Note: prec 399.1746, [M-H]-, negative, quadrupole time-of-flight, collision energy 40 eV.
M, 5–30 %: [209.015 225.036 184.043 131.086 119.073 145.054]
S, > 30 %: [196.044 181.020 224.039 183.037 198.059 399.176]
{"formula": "C22H28N2O3S", "smiles": "Cc1ccc(S(C)(=O)=O)cc1NCC(=O)NC(C)c1ccc2c(c1)CCCC2", "name": "2-[(5-methanesulfonyl-2-methylphenyl)amino]-N-[1-(5,6,7,8-tetrahydronaphthalen-2-yl)ethyl]acetamide"}
